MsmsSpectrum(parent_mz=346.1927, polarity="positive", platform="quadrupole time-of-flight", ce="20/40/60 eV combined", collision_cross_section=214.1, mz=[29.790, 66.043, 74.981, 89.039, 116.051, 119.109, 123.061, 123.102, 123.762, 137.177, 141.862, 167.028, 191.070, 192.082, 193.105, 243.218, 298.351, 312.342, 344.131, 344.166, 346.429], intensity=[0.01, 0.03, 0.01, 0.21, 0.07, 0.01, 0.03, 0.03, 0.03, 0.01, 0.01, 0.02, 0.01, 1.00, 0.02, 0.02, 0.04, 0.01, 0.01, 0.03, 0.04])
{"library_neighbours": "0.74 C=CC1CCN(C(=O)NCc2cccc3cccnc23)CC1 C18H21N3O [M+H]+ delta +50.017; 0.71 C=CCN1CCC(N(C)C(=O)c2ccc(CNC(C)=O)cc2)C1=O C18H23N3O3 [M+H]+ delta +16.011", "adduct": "[M+H]+", "formula": "C19H24FN3O2", "fragments": "192.082 C11H11FNO+, 123.102 C8H13N+", "groups": "amide; lactam; aniline nitrogen; benzene ring; pyrrolidine; aryl fluoride", "smiles": "O=C1CCC(NC(=O)c2ccc(N3CCCC3)c(F)c2)C(C2CC2)N1"}
